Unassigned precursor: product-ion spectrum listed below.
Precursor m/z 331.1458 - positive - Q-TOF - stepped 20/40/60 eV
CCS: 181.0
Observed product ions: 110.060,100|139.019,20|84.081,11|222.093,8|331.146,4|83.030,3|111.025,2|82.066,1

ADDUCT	[M+H]+
FORMULA	C18H19FN2O3
SMILES	Cc1cnccc1OC1CCN(C(=O)c2cccc(F)c2O)CC1
